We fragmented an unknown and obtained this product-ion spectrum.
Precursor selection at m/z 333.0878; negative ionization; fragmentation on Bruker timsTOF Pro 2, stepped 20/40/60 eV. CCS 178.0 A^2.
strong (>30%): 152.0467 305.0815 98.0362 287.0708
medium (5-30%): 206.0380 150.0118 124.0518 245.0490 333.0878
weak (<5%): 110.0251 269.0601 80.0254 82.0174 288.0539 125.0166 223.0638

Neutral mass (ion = [M-H]-): 333.0878 + 1.0073 = 334.0951 Da.
Mass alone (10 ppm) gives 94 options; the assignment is C14H15ClN6O2, error +1.7 ppm, RDBE 10.
With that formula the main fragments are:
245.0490 C13H10ClN2O-, loss of CH4N4O
206.0380 C11H9ClNO-, loss of C3H5N5O
150.0118 C8H5ClN-, loss of C6H9N5O2
110.0251 C5H4NO2-, loss of C9H10ClN5
Likely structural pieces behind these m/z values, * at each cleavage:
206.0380 *C(C)C(=O)N1Cc2ccc(Cl)cc2C1
150.0118 *N1Cc2ccc(Cl)cc2C1
110.0251 *CC(=O)NC(C)C(*)=O
Identified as CC(NC(=O)Cn1cnnn1)C(=O)N1Cc2ccc(Cl)cc2C1 (molecular formula C14H15ClN6O2).
